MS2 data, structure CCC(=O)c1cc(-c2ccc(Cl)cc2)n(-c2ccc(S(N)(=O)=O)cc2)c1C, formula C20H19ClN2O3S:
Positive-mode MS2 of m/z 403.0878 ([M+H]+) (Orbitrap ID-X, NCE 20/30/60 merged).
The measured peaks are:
57.033 100 <C3H5O+>
266.073 17 <C17H13ClN+>
403.088 11 <C20H20ClN2O3S+>
347.062 6 <C17H16ClN2O2S+>
298.063 2
